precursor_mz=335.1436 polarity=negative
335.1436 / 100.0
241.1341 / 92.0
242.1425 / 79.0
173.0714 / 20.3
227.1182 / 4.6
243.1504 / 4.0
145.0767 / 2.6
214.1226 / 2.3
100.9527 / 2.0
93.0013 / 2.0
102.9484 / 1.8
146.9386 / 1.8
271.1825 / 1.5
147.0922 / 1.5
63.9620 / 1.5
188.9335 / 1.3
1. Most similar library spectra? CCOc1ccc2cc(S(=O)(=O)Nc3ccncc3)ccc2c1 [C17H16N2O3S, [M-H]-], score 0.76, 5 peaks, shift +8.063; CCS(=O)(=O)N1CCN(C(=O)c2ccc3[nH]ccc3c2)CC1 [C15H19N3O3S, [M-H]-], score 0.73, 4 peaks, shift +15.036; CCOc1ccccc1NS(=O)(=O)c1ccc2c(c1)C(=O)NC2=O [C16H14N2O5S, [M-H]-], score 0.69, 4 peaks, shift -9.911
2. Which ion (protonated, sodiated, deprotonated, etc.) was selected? [M-H]-
3. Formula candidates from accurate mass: C17H24N2O3S (+0.3 ppm), C18H17FN6 (+3.0 ppm), C12H19F3N6O2 (-3.8 ppm); 24 CHNOPSFCl formulas within 5 ppm
4. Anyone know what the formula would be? C17H24N2O3S
5. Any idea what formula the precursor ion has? C17H23N2O3S-
6. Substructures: amide, aniline nitrogen, sulfonamide, benzene ring
7. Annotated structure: C(C)S(=O)(=O)N1CCCc2ccc(NC(=O)C3CCCC3)cc21
8. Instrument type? Orbitrap ID-X
9. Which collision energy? NCE 20/45/60 merged
